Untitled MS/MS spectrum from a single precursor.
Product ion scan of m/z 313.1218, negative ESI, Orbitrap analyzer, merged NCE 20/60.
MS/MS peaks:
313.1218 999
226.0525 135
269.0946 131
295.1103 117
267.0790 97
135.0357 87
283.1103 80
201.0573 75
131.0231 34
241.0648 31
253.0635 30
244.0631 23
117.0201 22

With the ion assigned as [M-H]-, the free molecule has mass 313.1218 + 1.0073 = 314.1291.
How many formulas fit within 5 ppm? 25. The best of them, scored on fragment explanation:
C15H15FN6O -0.2 ppm, 100%
C8H23N6O3PS +0.3 ppm, 97%
C9H23ClN6O2S -0.3 ppm, 93%
C14H22N2O4S -3.0 ppm, 85%
Candidate C15H15FN6O preferred (-0.2 ppm, RDBE 11); candidates such as C8H23N6O3PS achieve the same coverage only with more heteroatom kinds.
The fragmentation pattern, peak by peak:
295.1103 C15H12FN6-, loss of water (H2O)
283.1103 C14H12FN6-, loss of formaldehyde (CH2O)
269.0946 C13H10FN6-, loss of C2H4O
267.0790 C13H8FN6-, loss of C2H6O
226.0525 C11H5FN5-, loss of morpholine (C4H9NO)
Which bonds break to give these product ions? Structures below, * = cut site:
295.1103 *CCN(CC*)c1nc(Nc2ccc(F)cc2)nc2nc[nH]c12
226.0525 *c1nc(Nc2ccc(F)cc2)nc2nc[nH]c12
Taken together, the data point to N-(4-fluorophenyl)-6-morpholino-9H-purin-2-amine (C15H15FN6O; Fc1ccc(Nc2nc(N3CCOCC3)c3[nH]cnc3n2)cc1).
